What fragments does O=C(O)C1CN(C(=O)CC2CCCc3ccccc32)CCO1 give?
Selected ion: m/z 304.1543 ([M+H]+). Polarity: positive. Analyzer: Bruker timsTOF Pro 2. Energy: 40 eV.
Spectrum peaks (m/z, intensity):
mz: 86.061 91.055 115.055 116.062 129.070 131.086 132.066
abundance: 9 13 2 2 3 100 6
ion: [C4H8NO+] [C7H7+] [C9H7+] [C9H8+] [C10H9+] [C10H11+] [C5H10NO3+]
